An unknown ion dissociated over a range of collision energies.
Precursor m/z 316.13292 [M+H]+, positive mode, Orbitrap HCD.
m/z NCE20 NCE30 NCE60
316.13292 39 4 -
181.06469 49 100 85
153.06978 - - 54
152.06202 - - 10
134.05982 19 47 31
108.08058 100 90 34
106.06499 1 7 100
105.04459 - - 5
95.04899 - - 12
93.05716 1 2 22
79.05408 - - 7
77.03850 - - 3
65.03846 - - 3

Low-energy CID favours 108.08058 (C7H10N+), whereas high-energy CID favours 106.06499 (C7H8N+).
FRAGMENTS: 181.06469 C13H9O+, 153.06978 C12H9+, 134.05982 C8H8NO+, 108.08058 C7H10N+, 106.06499 C7H8N+, 93.05716 C6H7N+
FORMULA: C21H17NO2
SMILES: CN(C(=O)Cc1coc2ccc3ccccc3c12)c1ccccc1
